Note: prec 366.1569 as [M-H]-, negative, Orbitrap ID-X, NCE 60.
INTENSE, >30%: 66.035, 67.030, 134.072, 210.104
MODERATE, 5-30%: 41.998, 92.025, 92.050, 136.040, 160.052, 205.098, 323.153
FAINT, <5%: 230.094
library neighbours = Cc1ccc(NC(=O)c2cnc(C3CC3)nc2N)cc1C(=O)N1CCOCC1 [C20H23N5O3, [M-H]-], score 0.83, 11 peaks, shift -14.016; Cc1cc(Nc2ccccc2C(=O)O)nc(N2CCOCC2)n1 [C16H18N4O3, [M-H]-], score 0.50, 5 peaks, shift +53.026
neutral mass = 367.1644
formula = C19H21N5O3
smiles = Nc1nc(C2CC2)ncc1C(=O)Nc1cccc(C(=O)N2CCOCC2)c1
